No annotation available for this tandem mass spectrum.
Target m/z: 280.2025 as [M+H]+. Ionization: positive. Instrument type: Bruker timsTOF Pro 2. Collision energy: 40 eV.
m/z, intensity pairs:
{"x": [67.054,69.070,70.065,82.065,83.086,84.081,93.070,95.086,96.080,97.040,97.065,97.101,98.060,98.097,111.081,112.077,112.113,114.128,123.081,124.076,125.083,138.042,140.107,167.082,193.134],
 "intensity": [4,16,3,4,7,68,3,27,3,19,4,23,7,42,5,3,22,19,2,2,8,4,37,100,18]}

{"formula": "C15H25N3O2", "smiles": "CCCc1ncc(CNC(=O)N2CCCC(C)CC2)o1"}
